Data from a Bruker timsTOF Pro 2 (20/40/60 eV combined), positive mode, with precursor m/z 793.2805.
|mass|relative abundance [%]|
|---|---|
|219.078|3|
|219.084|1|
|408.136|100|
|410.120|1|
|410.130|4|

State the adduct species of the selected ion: [2M+Na]+. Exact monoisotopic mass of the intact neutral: 385.1460. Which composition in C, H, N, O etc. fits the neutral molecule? C20H23N3O3S. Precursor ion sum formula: C40H46N6NaO6S2+. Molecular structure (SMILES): Cc1c(O)ccc2c(CSc3nnc(C)n3C3CCCCC3)cc(=O)oc12.
